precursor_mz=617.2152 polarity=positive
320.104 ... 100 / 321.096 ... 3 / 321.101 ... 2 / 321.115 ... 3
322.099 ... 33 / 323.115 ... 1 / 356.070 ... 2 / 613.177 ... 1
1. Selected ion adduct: [2M+Na]+
2. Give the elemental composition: C15H20ClNO3
3. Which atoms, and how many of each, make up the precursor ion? C30H40Cl2N2NaO6+
4. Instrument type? Bruker timsTOF Pro 2
5. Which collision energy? 20 eV
6. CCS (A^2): 231.8
